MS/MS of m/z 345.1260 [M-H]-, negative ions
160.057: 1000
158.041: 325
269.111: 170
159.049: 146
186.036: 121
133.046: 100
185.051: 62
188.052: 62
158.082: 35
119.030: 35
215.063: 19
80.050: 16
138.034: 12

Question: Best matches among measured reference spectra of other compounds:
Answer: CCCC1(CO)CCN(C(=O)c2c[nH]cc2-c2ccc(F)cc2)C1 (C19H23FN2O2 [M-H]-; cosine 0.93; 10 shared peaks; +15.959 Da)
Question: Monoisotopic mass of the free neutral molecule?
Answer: 346.1329
Question: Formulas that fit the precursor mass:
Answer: C18H19FN2O4 (+1.1 ppm), C15H26ClF3OS (-3.5 ppm), C14H28Cl2O5 (+5.5 ppm), C14H29ClFO2PS (+9.9 ppm); 78 CHNOPSFCl formulas within 10 ppm
Question: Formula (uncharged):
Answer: C18H19FN2O4
Question: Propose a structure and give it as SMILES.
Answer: COCC1(C(=O)O)CCN(C(=O)c2c[nH]cc2-c2ccc(F)cc2)C1
Question: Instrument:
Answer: Bruker timsTOF Pro 2
Question: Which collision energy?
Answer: 60 eV
Question: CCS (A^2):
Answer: 186.3
